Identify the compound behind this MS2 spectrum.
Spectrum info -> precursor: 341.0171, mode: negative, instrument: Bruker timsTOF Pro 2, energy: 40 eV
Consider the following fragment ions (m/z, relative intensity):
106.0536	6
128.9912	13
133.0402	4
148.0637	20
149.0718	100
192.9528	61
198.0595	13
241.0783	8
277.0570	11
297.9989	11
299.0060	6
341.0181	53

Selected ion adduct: [M-H]-
So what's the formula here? C14H12ClFN2O3S
Substructure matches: amide; aniline nitrogen; sulfonamide; benzene ring; aryl fluoride; aryl chloride
Identify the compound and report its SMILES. CC(=O)Nc1ccc(NS(=O)(=O)c2ccc(F)c(Cl)c2)cc1
Any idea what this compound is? N-[4-(3-chloro-4-fluorobenzenesulfonamido)phenyl]acetamide
